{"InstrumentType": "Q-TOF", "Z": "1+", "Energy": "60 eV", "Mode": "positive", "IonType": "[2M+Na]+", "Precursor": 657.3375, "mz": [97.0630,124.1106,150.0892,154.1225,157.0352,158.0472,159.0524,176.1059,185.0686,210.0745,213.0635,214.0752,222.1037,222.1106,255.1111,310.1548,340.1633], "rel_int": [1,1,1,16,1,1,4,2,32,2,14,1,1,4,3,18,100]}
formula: C17H23N3O3
groups: alcohol; tertiary amine; benzene ring
smiles: CC(c1nnc(-c2ccccc2)o1)N(C)CC1(O)CCOCC1
